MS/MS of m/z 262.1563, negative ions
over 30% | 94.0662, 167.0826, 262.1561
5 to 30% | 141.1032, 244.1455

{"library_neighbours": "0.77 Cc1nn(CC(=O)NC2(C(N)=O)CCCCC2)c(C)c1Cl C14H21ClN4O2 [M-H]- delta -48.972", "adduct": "[M-H]-", "candidate_formulas": "C14H21N3O2 (+0.8 ppm), C11H22FN3O3 (-3.6 ppm), C9H22ClN7 (+4.0 ppm), C7H18FN9O (+6.6 ppm); 7 CHNOPSFCl formulas within 10 ppm", "formula": "C14H21N3O2", "smiles": "O=C(N)C1(NC(=O)c2cc[nH]c2CC)CCCCC1", "instrument": "Bruker timsTOF Pro 2", "collision_energy": "20 eV", "ccs": "165.3"}
